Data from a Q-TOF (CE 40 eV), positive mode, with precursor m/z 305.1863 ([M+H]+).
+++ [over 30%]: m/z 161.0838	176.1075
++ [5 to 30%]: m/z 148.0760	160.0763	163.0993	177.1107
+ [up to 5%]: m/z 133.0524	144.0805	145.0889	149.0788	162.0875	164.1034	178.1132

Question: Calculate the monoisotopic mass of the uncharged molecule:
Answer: 304.1787
Question: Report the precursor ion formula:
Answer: C17H25N2O3+
Question: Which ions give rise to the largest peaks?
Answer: 176.1075 C11H14NO+; 161.0838 C10H11NO+; 148.0760 C9H10NO+
Question: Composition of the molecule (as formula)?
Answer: C17H24N2O3
Question: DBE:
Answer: 7
Question: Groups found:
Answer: amide; methoxy; aniline nitrogen; benzene ring; morpholine
Question: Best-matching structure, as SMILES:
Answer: c1(OC)cccc2c1N(CC(=O)N1CCOC(C)C1)CCC2
